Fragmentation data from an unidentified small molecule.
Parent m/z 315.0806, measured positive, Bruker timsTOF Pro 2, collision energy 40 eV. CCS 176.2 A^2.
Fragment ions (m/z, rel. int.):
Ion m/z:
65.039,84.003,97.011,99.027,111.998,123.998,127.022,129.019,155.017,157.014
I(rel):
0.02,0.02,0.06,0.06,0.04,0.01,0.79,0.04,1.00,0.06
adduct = [M+H]+
fragments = 155.017 C7H7O2S+; 127.022 C6H7OS+; 111.998 C5H4OS+; 99.027 C5H7S+; 97.011 C5H5S+
formula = C16H14N2O3S
groups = ester; methoxy; benzene ring; thiophene; pyrimidine
smiles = COC(=O)c1ccc(Cn2cnc3ccc(C)cc3c2=O)s1
